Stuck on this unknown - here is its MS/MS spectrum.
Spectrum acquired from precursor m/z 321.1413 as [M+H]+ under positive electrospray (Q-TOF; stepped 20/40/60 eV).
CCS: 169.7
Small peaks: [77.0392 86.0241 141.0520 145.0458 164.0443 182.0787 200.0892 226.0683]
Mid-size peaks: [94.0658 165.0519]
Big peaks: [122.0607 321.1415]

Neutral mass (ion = [M+H]+): 321.1413 - 1.0073 = 320.1340 Da.
Candidates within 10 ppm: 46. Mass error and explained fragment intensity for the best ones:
C17H18F2N2O2 +1.2 ppm, 100%
C14H19F3N2O3 -2.4 ppm, 88%
C11H20N4O7 +2.6 ppm, 94%
C10H15F3N8O +6.0 ppm, 94%
On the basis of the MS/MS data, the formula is C17H18F2N2O2 (+1.2 ppm; 9 rings and double bonds).
Observed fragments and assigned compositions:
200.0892 C10H12F2NO+, loss of C7H7NO
182.0787 C10H10F2N+, loss of C7H9NO2
165.0519 C10H7F2+, loss of C7H12N2O2
141.0520 C8H7F2+, loss of C9H12N2O2
86.0241 C3H4NO2+, loss of C14H15F2N
Fragmentation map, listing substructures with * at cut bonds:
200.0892 *N1CC(O)CC1c1ccc(F)c(F)c1
182.0787 *C1CC(c2ccc(F)c(F)c2)N(*)C1
141.0520 *CC(*)c1ccc(F)c(F)c1
The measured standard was 5-(3,4-difluorophenyl)-1-(3,5-dimethyl-1H-pyrrole-2-carbonyl)pyrrolidin-3-ol (C17H18F2N2O2), SMILES Cc1cc(C)c(C(=O)N2CC(O)CC2c2ccc(F)c(F)c2)[nH]1.
